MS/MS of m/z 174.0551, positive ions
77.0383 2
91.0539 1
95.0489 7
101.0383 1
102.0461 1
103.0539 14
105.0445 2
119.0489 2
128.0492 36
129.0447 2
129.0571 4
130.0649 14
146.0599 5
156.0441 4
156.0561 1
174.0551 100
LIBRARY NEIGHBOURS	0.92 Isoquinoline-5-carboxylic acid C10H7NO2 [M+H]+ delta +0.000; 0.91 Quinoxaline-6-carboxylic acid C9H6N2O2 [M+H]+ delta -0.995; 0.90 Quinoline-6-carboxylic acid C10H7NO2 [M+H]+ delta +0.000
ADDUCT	[M+H]+
CANDIDATE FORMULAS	C10H7NO2 (+0.8 ppm), C5H10F3NS (-4.5 ppm)
FORMULA	C10H7NO2
RDBE	8
GROUPS	carboxylic acid; benzene ring; pyridine
SMILES	O=C(O)c1cccc2ccncc12
NAME	Isoquinoline-8-carboxylic acid
INSTRUMENT	Orbitrap ID-X
COLLISION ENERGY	stepped or merged NCE 20/60
